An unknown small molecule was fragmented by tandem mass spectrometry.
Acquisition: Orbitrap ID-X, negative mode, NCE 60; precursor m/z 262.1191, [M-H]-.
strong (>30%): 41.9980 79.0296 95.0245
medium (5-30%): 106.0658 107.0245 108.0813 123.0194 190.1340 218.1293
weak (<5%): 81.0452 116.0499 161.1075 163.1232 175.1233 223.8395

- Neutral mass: 263.1270
- Which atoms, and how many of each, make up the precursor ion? C13H16N3O3-
- What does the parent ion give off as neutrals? CO2 (carbon dioxide) to 218.1293
- Neutral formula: C13H17N3O3
- Translate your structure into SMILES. O=C(NC(C(=O)O)C1CCCCC1)c1cnccn1
